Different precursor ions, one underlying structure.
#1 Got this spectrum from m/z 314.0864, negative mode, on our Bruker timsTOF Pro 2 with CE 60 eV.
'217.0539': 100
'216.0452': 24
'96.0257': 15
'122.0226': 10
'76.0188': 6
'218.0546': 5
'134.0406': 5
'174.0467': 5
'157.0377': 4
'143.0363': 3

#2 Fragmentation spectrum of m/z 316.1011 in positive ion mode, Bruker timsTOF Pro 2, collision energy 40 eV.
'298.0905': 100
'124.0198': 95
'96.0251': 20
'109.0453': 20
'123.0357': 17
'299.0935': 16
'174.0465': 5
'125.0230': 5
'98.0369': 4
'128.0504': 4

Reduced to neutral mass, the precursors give 315.0937 from 314.0864 as [M-H]-, 315.0938 from 316.1011 as [M+H]+.
FORMULA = C15H11F2N5O
FRAGMENTS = from the [M+H]+ precursor, 298.0905 C15H10F2N5+, 174.0465 C9H5FN3+, 124.0198 C6H3FNO+, 123.0357 C6H4FN2+, 109.0453 C7H6F+
SMILES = c1(F)cnccc1C(=O)Nc1nnc(Cc2ccc(F)cc2)[nH]1
